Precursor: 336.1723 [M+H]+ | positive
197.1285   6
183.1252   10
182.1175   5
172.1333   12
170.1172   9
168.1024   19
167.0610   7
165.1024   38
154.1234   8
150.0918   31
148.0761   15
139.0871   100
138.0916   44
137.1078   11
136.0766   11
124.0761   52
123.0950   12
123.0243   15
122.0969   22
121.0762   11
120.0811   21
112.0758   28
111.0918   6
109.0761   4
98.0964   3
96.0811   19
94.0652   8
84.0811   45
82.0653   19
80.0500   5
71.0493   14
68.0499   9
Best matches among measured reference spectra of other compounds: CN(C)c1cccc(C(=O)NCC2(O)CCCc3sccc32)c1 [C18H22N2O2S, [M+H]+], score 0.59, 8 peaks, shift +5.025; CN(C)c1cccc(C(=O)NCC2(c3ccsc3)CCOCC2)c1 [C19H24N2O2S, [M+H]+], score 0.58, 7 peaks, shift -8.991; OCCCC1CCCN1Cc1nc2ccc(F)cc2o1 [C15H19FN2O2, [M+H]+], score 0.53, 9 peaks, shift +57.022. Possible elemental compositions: C17H22FN3O3 (+1.5 ppm), C14H26ClF4NO (+3.3 ppm), C17H22F5N (-6.6 ppm), C17H25ClF3N (+6.7 ppm), C15H22ClN7 (+7.5 ppm); 34 CHNOPSFCl formulas within 10 ppm. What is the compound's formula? C17H22FN3O3. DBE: 8. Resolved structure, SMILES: COCC(O)CN1CCCCC1c1nnc(-c2ccccc2F)o1. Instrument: Bruker timsTOF Pro 2. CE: 40 eV. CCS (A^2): 177.2.
